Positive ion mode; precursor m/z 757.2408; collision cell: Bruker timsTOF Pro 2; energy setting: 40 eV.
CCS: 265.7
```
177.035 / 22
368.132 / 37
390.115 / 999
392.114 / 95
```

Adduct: [2M+Na]+
Formula: C18H22FNO4S
Precursor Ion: C36H44F2N2NaO8S2+
Groups: amide, sulfone, benzene ring, furan, aryl fluoride
Smiles: Cc1c(C(=O)N(CC(C)C)C2CCS(=O)(=O)C2)oc2ccc(F)cc12
